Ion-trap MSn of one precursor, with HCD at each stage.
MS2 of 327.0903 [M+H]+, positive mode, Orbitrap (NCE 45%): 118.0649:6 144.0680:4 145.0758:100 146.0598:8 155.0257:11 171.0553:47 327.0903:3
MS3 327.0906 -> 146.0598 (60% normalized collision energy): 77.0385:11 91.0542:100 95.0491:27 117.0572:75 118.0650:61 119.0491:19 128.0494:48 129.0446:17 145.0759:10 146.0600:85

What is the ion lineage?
C18H16ClN2O2+ -(C9H8ClNO)-> C9H8NO+
FORMULA: C18H15ClN2O2
SMILES: COc1ccc(Cl)cc1CC(=O)Nc1cncc2ccccc12
